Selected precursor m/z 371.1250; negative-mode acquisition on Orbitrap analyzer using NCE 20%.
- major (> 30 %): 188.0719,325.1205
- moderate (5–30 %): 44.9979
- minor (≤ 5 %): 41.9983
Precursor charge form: [M+HCOO]-
Possible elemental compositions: C18H18N2O4 (+0.4 ppm), C19H14N6 (-3.7 ppm), C19H19FN2S (+4.6 ppm), C16H23O5P (-4.6 ppm); 25 CHNOPSFCl formulas within 5 ppm
Provide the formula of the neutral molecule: C18H18N2O4
What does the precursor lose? CH2O2 (formic acid from the adduct) to 325.1205
Enter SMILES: O=C(NCC1(O)CCc2ccccc21)Nc1ccc2c(c1)OCO2
